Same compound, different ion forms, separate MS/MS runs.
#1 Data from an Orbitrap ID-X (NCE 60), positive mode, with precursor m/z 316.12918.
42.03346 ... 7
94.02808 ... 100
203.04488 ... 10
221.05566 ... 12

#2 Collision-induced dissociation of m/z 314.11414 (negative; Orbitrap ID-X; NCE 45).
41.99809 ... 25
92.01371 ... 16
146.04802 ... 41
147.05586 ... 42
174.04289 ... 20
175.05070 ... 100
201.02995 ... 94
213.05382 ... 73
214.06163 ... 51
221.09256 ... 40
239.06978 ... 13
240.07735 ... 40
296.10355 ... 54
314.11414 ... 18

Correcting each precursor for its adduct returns 315.1219 from 316.12918 as [M+H]+, 315.1214 from 314.11414 as [M-H]-.
Which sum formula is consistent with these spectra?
C16H17N3O4
What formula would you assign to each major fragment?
from the [M+H]+ precursor, 203.04488 C10H7N2O3+; 94.02808 C5H4NO+; 42.03346 C2H4N+
Best-matching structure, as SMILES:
Cc1nc(-c2ccco2)[nH]c(=O)c1C(=O)N1CCC2CC2(O)C1
